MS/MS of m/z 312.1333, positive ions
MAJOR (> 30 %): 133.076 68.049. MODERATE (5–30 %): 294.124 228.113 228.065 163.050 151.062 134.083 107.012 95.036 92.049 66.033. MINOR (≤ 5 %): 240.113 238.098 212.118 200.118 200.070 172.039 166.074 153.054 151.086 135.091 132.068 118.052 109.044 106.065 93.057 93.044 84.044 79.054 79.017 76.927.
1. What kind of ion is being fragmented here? [M+H]+
2. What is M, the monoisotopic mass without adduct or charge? 311.1270
3. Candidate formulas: C12H17F4N3O2 (+1.1 ppm), C14H21ClF3NO (-1.1 ppm), C17H17N3O3 (-3.1 ppm), C11H22ClN3O5 (+3.9 ppm); 19 CHNOPSFCl formulas within 5 ppm
4. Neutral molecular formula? C17H17N3O3
5. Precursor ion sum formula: C17H18N3O3+
6. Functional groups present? amide, benzene ring, pyrimidine
7. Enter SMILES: c1(NC(=O)c2cc(C)nc(C3CC3)n2)ccc2c(c1)OCCO2
8. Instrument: Orbitrap ID-X
9. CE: NCE 60%
